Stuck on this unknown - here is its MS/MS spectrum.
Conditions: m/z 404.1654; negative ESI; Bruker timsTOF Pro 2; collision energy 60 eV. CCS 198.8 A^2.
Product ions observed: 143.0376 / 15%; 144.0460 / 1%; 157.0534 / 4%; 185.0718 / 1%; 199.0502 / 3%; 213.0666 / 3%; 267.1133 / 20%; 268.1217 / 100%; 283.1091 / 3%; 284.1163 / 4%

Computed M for [M-H]-: 404.1654 + 1.0073 = 405.1727
Of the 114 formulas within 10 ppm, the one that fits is C20H27N3O4S (+1.1 ppm, RDBE 9).
Working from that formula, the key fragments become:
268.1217 C16H16N2O2-, loss of C4H10NO2S
267.1133 C16H15N2O2-, loss of C4H11NO2S
Identified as C(=O)(c1cc(O)nc2ccc(S(=O)(=O)N(CC)CC)cc12)N1CCCCCC1 (molecular formula C20H27N3O4S).
